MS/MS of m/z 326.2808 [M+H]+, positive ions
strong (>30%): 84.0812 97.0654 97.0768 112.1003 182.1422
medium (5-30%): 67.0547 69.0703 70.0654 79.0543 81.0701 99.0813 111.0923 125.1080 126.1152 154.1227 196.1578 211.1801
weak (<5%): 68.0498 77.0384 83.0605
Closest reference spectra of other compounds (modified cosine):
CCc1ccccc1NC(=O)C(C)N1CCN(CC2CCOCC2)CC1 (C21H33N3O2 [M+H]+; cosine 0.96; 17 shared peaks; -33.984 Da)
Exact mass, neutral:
325.2729
Formulas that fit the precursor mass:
C18H35N3O2 (+1.8 ppm), C11H32FN9O (+6.6 ppm), C13H33F2N7 (-9.3 ppm), C16H34F3N3 (+9.3 ppm)
Which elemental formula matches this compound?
C18H35N3O2
Q: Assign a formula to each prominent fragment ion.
112.1003 C6H12N2+; 97.0768 C5H9N2+; 84.0812 C5H10N+
Give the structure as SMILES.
C(C)(C)(CC)NC(=O)C(C)N1CCN(CC2CCOCC2)CC1
MS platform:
Bruker timsTOF Pro 2
Energy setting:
60 eV
CCS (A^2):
182.6
